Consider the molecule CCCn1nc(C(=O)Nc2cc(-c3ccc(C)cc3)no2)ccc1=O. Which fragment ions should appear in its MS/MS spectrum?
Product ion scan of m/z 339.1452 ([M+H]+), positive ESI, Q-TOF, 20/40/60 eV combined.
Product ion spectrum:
339.146 999 C18H19N4O3+
158.061 393 C10H8NO+
130.066 214 C9H8N+
222.088 206
165.068 181 C8H9N2O2+
180.042 111
95.014 95
176.072 86
91.055 82 C7H7+
103.055 81
123.021 79
164.083 75 C8H10N3O+
122.036 70 C5H4N3O+
296.140 69
208.073 60
182.093 49 C8H12N3O2+
140.047 35 C5H6N3O2+
118.066 27 C8H8N+
95.025 22 C4H3N2O+
166.026 22
